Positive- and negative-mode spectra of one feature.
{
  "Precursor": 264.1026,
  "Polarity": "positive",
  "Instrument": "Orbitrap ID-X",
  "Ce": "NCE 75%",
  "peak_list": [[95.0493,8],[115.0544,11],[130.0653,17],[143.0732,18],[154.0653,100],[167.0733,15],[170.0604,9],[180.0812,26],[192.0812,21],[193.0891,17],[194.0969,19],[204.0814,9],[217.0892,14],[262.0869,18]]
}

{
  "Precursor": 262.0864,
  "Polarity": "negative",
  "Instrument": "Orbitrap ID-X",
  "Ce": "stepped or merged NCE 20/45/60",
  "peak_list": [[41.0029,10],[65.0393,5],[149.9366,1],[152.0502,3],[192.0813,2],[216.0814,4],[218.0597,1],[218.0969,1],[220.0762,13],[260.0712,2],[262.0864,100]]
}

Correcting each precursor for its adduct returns 263.0953 from 264.1026 as [M+H]+; 263.0937 from 262.0864 as [M-H]-.
1. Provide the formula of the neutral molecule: C17H13NO2
2. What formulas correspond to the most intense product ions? from the [M+H]+ precursor, 217.0892 C16H11N+; 154.0653 C11H8N+; 130.0653 C9H8N+; 95.0493 C6H7O+
3. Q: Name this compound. RV01
4. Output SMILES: Oc1cc(O)cc(C=Cc2ccnc3ccccc23)c1
